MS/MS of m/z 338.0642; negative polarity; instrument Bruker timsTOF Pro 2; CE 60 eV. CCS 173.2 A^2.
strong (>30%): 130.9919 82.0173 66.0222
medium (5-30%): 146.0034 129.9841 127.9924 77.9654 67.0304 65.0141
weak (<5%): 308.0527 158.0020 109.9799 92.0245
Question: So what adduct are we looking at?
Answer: [M-H]-
Question: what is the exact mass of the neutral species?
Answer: 339.0711
Question: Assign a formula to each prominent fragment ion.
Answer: 146.0034 C3H4N3O2S-; 130.9919 C3H3N2O2S-; 129.9841 C3H2N2O2S-; 127.9924 C3H2N3OS-; 77.9654 NO2S-; 67.0304 C3H3N2-; 66.0222 C3H2N2-; 65.0141 C3HN2-
Question: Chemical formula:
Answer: C14H17N3O3S2
Question: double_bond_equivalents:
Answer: 8
Question: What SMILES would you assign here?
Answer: O=S(=O)(c1ncc[nH]1)N1CCC2(CC1)OCCc1ccsc12
